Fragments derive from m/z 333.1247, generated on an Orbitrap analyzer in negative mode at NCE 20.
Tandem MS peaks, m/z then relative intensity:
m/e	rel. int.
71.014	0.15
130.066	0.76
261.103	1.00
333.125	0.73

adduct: [M-H]-
neutral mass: 334.1317
formula: C20H18N2O3
fragments: 261.103 C17H13N2O-; 130.066 C9H8N-; 71.014 C3H3O2-
smiles: c12ccccc1[nH]c(C)c2C1c2ccccc2C(=O)N1CCC(=O)O
